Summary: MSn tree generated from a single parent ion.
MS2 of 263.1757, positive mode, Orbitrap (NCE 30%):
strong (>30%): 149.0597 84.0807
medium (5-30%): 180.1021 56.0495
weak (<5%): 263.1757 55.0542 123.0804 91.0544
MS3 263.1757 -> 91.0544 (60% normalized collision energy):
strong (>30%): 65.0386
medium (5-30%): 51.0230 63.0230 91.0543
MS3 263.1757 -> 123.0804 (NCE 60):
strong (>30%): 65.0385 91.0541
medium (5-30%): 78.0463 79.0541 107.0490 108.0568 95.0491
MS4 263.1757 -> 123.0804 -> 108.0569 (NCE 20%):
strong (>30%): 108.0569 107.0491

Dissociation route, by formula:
C15H23N2O2+ -(C8H16N2O2)-> C7H7+
C15H23N2O2+ -(C7H12N2O)-> C8H11O+ -(CH3)-> C7H8O+
Give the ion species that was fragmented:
[M+H]+
Proposed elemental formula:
C15H22N2O2
Structure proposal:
C1CC(N(C)C(=O)c2ccc(C)c(OC)c2)CCN1
